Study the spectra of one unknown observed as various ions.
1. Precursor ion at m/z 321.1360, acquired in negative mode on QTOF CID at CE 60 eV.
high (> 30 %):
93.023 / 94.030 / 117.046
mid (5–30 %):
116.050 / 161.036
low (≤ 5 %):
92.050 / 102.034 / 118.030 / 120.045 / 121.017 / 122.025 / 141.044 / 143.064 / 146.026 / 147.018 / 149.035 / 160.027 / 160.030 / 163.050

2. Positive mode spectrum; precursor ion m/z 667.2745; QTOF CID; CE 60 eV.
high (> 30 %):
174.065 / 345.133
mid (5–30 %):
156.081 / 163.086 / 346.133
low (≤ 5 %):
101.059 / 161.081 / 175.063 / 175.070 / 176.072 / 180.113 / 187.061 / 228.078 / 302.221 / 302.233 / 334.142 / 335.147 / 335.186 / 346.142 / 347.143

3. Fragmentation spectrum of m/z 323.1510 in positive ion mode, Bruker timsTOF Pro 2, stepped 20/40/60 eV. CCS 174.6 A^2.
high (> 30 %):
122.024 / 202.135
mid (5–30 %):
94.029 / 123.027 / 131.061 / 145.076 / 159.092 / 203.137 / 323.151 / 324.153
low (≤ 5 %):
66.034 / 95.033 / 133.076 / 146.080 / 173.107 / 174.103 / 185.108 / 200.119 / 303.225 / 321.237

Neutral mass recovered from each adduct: 322.1433 from 321.1360 as [M-H]-; 322.1426 from 667.2745 as [2M+Na]+; 322.1437 from 323.1510 as [M+H]+.
{"formula": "C18H18N4O2", "fragments": "from the [M-H]- precursor, 161.036 C8H5N2O2-, 117.046 C7H5N2-, 116.050 C8H6N-, 94.030 C5H4NO-", "smiles": "N#Cc1ccccc1N1CCCN(C(=O)c2ccc(O)nc2)CC1"}
